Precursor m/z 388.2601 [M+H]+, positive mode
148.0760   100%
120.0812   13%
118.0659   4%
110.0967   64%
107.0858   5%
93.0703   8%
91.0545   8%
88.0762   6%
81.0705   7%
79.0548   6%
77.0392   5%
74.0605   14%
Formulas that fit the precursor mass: C22H33N3O3 (+1.6 ppm), C20H35F2N3S (+2.2 ppm), C11H33N9O6 (-6.6 ppm), C19H37N3O3S (-7.1 ppm), C19H35ClFN5 (-9.5 ppm); 31 CHNOPSFCl formulas within 10 ppm
Formula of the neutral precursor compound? C22H33N3O3
Main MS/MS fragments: 148.0760 C9H10NO+; 120.0812 C8H10N+; 110.0967 C7H12N+; 93.0703 C7H9+; 91.0545 C7H7+; 88.0762 C4H10NO+; 81.0705 C6H9+; 74.0605 C3H8NO+
RDBE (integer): 8
Putative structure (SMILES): CC(C)C(=O)NC1CCOC2(CCN(C(=O)c3cc4c([nH]3)CCCC4)CC2)C1
Which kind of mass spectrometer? Bruker timsTOF Pro 2
Energy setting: 60 eV
Collision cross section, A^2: 195.7
